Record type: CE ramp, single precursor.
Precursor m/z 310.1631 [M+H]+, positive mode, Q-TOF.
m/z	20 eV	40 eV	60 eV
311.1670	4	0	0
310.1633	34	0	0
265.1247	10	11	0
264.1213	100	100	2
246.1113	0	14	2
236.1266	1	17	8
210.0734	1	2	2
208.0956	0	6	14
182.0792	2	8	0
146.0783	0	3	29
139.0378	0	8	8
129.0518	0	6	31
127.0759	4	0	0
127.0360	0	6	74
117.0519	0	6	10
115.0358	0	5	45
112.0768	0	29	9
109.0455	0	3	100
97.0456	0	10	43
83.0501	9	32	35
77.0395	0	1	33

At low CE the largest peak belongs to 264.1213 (C12H17F3NO2+); by high CE, 109.0455 (C4H7F2O+) is largest.
FORMULA: C14H22F3NO3
SMILES: C1CC1(COCC)C(=O)N1CCCC(O)(C(F)(F)F)CC1
